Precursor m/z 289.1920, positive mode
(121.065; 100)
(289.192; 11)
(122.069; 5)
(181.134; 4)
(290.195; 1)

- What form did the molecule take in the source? [M+H]+
- Neutral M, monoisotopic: 288.1838
- What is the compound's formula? C17H24N2O2
- Give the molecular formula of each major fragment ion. 181.134 C10H17N2O+, 121.065 C8H9O+
- Which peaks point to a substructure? 121.065 = methoxybenzyl
- Substructure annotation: methoxy; urea; benzene ring
- Propose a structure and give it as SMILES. COc1ccc(CN(C)C(=O)NCC2CC=CCC2)cc1
- Instrument: Bruker timsTOF Pro 2
- Energy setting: 20 eV
- CCS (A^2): 170.8
